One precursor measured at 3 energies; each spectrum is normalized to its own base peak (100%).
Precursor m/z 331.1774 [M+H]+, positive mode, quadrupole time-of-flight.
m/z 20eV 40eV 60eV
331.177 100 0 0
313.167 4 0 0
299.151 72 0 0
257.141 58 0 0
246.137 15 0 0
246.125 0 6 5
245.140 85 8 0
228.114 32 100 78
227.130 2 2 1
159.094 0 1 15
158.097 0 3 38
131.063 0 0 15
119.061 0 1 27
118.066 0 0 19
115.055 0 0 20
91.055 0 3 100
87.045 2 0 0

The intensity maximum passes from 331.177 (C17H23N4O3+) at low energy to 91.055 (C7H7+) at high energy.
{"fragments": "299.151 C16H19N4O2+; 257.141 C14H17N4O+; 245.140 C13H17N4O+; 228.114 C13H14N3O+; 91.055 C7H7+", "formula": "C17H22N4O3", "smiles": "N(CCC(=O)OC)C(=O)c1nc(C)n(-c2ccccc2C(C)C)n1"}
